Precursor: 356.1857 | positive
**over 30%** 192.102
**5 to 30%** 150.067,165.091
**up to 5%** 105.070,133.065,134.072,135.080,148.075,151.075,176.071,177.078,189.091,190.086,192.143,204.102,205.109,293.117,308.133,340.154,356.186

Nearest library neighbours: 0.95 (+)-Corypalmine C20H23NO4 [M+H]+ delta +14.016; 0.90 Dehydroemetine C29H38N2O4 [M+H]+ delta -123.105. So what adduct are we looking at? [M+H]+. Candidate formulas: C12H27FN5O4P (-0.1 ppm), C21H25NO4 (+0.2 ppm), C16H28F3NO2S (-2.4 ppm), C15H34NO2PS2 (+4.4 ppm); 21 CHNOPSFCl formulas within 5 ppm. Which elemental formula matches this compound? C21H25NO4. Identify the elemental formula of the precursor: C21H26NO4+. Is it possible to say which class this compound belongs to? Protoberberine alkaloids and derivatives. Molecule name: Rotundine. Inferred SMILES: COc1cc2c(cc1OC)C1Cc3ccc(OC)c(OC)c3CN1CC2. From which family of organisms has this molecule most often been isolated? Papaveraceae. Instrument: Orbitrap ID-X. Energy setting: 45% (normalized).
